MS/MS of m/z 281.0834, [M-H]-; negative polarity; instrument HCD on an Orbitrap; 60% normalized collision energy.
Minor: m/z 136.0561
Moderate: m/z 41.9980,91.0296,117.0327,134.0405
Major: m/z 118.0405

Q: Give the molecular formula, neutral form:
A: C15H11FN4O
Q: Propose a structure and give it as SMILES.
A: O=C(c1ccnc2nc[nH]c12)N1CCc2ccc(F)cc21
